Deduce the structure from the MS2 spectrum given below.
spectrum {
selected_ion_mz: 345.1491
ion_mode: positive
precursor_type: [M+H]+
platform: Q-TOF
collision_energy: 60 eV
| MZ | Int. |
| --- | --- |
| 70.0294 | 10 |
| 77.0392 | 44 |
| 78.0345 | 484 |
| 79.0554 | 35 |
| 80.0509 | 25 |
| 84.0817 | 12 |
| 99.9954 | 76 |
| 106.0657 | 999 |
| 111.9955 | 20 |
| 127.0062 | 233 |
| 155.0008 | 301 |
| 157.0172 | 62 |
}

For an [M+H]+ ion, the uncharged species has mass 345.1491 - 1.0073 = 344.1418 Da.
Taking C18H21ClN4O from the 68 candidates at 10 ppm (+4.2 ppm error, RDBE 10).
Peak-by-peak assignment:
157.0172 C6H6ClN2O+, loss of C12H16N2
155.0008 C6H4ClN2O+, loss of C12H18N2
127.0062 C5H4ClN2+, loss of C13H18N2O
106.0657 C7H8N+, loss of C11H14ClN3O
78.0345 C5H4N+, loss of C13H18ClN3O
77.0392 C6H5+, loss of C12H17ClN4O
Fragment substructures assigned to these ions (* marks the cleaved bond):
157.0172 *Nc1ncc(C(*)=O)cc1Cl
155.0008 *Nc1ncc(C(*)=O)cc1Cl
127.0062 *Nc1ncc(*)cc1Cl
106.0657 *C(C)c1ccccn1
The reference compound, CC(Nc1ncc(C(=O)N2CCCCC2)cc1Cl)c1ccccn1, has the formula C18H21ClN4O.
